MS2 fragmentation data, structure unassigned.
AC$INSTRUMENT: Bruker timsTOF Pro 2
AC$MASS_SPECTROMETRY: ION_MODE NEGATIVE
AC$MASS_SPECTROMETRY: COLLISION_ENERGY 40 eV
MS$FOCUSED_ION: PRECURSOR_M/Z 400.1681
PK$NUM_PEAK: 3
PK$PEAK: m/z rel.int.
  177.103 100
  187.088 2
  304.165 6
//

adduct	[M+HCOO]-
neutral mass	355.1707
precursor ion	C18H24F2N3O5-
fragments	177.103 C10H13N2O-
formula	C17H23F2N3O3
rdbe	7
groups	aniline nitrogen; urea; benzene ring; pyrrolidine
smiles	O=C(NC1CCOCC1)NC1CCN(c2ccccc2OC(F)F)C1
